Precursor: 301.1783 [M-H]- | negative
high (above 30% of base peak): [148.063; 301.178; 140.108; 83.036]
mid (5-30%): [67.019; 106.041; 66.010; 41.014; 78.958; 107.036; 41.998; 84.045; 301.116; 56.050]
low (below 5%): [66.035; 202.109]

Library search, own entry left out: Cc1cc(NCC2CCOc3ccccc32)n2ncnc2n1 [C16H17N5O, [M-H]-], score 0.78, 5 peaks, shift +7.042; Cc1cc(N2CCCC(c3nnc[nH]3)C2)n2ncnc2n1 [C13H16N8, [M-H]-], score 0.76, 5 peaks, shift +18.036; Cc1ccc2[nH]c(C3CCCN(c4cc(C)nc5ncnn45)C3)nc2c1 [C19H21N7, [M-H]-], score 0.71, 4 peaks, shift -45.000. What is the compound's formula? C15H22N6O. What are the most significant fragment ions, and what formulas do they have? 148.063 C6H6N5-, 140.108 C8H14NO-, 84.045 C4H6NO-, 67.019 C4H3O-, 41.998 CNO-. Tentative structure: Cc1cc(N2CCC(C(=O)NC(C)(C)C)C2)n2ncnc2n1. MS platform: Orbitrap ID-X, MSn scans merged into one pseudo-MS2. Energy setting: merged NCE 20/40/45/60.
